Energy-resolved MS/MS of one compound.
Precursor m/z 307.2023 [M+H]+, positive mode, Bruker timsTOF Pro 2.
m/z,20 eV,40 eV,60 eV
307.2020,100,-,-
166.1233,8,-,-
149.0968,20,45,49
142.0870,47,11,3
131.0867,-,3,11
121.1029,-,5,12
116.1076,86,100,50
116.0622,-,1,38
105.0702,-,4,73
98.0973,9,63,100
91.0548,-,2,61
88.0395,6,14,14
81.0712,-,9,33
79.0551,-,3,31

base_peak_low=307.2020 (C17H27N2O3+); base_peak_high=98.0973 (C6H12N+)
- What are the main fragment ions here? 149.0968 C10H13O+; 142.0870 C7H12NO2+; 131.0867 C10H11+; 121.1029 C9H13+; 116.1076 C6H14NO+; 116.0622 C9H8+; 105.0702 C8H9+; 98.0973 C6H12N+
- What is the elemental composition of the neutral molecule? C17H26N2O3
- Name: N-[2-(4-hydroxy-3,5-dimethylphenyl)ethyl]-3-(hydroxymethyl)piperidine-1-carboxamide
- Elucidated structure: O=C(NCCc1cc(C)c(O)c(C)c1)N1CCCC(CO)C1
